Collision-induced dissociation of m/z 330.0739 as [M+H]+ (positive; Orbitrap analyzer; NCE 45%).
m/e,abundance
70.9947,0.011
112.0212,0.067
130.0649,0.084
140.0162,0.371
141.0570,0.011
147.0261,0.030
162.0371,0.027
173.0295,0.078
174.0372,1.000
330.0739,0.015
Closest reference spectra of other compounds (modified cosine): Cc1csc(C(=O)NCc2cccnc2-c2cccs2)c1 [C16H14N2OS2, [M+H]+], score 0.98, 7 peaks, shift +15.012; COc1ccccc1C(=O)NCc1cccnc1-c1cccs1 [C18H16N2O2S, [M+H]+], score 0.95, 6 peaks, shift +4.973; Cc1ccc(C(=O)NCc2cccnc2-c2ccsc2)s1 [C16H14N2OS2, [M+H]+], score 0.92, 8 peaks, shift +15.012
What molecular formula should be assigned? C16H15N3OS2
Ring/double-bond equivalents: 11
Q: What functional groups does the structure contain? amide; pyridine; thiophene; thiazole
Structure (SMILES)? Cc1nc(C)c(C(=O)NCc2cccnc2-c2cccs2)s1
